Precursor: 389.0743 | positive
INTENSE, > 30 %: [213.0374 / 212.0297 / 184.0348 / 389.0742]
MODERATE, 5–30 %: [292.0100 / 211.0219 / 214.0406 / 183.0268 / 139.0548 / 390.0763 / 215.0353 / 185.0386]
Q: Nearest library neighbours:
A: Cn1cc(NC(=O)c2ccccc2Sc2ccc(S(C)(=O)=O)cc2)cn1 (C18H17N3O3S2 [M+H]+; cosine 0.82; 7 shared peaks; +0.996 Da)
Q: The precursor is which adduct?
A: [M+H]+
Q: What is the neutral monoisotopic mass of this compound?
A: 388.0664
Q: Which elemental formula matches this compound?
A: C17H16N4O3S2
Q: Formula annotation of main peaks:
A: 292.0100 C13H10NO3S2+; 213.0374 C13H9OS+; 184.0348 C12H8S+
Q: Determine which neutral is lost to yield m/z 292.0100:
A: C4H7N3
Q: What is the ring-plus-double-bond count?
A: 12
Q: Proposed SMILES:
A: Cn1ccc(NC(=O)c2ccccc2Sc2ccc(S(N)(=O)=O)cc2)n1
Q: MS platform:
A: Bruker timsTOF Pro 2
Q: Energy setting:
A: stepped 20/40/60 eV
Q: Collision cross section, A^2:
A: 176.1
